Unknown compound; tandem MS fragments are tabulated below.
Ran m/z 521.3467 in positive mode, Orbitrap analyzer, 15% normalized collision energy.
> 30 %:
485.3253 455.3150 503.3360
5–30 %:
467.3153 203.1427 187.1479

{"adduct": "[M+H]+", "neutral_losses": "H2O (water) to 503.3360, H4O2 (two waters) to 485.3253", "formula": "C30H48O7", "np_class": "Terpenoids / Triterpenoids", "groups": "carboxylic acid; alcohol", "smiles": "CC1(C)CCC2(C(=O)O)C(O)CC3(C)C(=CCC4C5(C)CC(O)C(O)C(CO)(CO)C5CCC43C)C2C1", "name": "Platicodigenin"}
